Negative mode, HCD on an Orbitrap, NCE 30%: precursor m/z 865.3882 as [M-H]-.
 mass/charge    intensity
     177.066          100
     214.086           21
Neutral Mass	866.3963
Formula	C45H54N8O10
Smiles	CCC1NC(=O)C(NC(=O)c2ncccc2O)C(C)OC(=O)C(c2ccccc2)NC(=O)C2CC(=O)CCN2C(=O)C(Cc2ccc(N(C)C)cc2)N(C)C(=O)C2CCCN2C1=O
Name	Pristinamycin IA
Main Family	Streptomycetaceae
